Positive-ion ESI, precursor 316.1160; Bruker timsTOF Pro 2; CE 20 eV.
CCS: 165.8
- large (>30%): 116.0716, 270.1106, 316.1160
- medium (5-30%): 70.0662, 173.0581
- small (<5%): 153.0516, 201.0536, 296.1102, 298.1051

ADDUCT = [M+H]+
CANDIDATE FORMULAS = C7H19Cl2N9O (-0.8 ppm), C15H16F3NO3 (+1.6 ppm), C21H17NS (+1.8 ppm), C12H26ClNO2S2 (-2.0 ppm), C12H23ClFNO3S (+5.1 ppm); 49 CHNOPSFCl formulas within 10 ppm
FORMULA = C15H16F3NO3
FRAGMENTS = 270.1106 C14H15F3NO+, 201.0536 C12H9O3+, 173.0581 C9H8F3+, 116.0716 C5H10NO2+, 70.0662 C4H8N+
RDBE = 7
SMILES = C(Cc1ccc(C(F)(F)F)cc1)C(=O)N1CCCC1C(=O)O
